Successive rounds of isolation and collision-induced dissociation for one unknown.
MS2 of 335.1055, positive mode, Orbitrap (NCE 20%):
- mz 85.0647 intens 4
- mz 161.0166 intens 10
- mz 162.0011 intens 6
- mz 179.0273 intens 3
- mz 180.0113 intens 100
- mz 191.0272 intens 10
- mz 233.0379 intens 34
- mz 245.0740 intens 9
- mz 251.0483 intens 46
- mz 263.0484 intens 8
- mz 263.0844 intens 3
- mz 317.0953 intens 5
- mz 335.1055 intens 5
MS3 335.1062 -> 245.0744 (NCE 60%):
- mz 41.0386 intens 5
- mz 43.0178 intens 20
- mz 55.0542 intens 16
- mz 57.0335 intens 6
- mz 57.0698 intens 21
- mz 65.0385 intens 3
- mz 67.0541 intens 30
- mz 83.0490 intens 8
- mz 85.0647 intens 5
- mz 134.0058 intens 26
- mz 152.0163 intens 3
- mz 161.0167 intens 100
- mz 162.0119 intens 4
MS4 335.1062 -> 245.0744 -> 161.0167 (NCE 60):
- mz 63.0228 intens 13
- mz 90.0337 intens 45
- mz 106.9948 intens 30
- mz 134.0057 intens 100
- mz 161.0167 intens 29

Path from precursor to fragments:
C16H19N2O4S+ -(C3H6O3)-> C13H13N2OS+ -(C5H8O)-> C8H5N2S+
Question: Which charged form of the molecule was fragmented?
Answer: [M+H]+
Question: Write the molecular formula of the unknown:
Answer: C16H18N2O4S
Question: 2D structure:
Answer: c12cccc(C(=O)N(CCC(=O)O)C3CCOCC3)c1ncs2
Question: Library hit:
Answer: 3-[1-(1,3-benzothiazol-4-yl)-N-(oxan-4-yl)formamido]propanoic acid
